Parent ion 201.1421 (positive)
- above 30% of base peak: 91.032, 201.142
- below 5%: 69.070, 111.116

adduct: [M+H]+
neutral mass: 200.1347
candidate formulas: C10H20N2S (+0.5 ppm)
formula: C10H20N2S
fragments: 111.116 C8H15+, 91.032 C2H7N2S+
smiles: CSC1=NC(C)(C)CCC(C)(C)N1
instrument: Orbitrap ID-X
collision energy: NCE 20%
